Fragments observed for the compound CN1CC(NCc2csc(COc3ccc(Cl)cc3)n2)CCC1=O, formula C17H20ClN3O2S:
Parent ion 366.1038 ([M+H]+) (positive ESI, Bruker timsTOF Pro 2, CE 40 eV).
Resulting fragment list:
111.014 95
112.021 39
113.030 100
195.059 20
196.066 22
208.067 25
238.009 44
239.109 19
CCS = 174.7
